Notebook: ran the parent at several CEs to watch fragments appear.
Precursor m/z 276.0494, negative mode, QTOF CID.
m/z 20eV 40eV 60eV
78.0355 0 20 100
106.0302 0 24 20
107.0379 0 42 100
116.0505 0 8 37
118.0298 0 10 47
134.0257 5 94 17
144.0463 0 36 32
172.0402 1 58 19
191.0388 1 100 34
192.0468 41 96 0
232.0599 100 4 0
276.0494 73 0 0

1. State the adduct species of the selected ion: [M-H]-
2. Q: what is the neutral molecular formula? C11H10F3NO4
3. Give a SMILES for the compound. c1(O)ccc(NC(=O)C(C)C(F)(F)F)cc1C(=O)O
